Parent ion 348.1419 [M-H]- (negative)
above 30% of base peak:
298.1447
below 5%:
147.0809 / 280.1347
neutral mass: 349.1489
candidate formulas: C11H23ClF3N5O2 (-0.2 ppm), C19H21F2NO3 (+0.6 ppm), C12H26F2NO6P (+7.4 ppm), C11H22F3N3O6 (+8.9 ppm), C14H19F4N5O (-9.7 ppm); 55 CHNOPSFCl formulas within 10 ppm
formula: C19H21F2NO3
fragments: 298.1447 C18H20NO3-
smiles: CC(CO)(CNC(=O)c1ccccc1OC(F)F)Cc1ccccc1
name: N-(2-benzyl-3-hydroxy-2-methylpropyl)-2-(difluoromethoxy)benzamide
instrument: Bruker timsTOF Pro 2
collision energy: 20 eV
ccs: 189.4
